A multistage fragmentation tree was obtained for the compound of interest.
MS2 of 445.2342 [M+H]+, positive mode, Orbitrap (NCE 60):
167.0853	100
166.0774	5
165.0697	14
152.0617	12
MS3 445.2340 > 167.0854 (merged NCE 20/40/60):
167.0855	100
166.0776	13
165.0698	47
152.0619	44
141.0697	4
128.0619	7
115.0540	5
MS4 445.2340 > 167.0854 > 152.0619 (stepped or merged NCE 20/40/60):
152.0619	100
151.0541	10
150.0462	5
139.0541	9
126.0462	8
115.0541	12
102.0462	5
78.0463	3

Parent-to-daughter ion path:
C25H29N6O2+ -(C12H18N6O2)-> C13H11+ -(CH3)-> C12H8+
From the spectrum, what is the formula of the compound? C25H28N6O2. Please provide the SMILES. Cn1c(=O)c2[nH]c(CN3CCN(C(c4ccccc4)c4ccccc4)CC3)nc2n(C)c1=O.
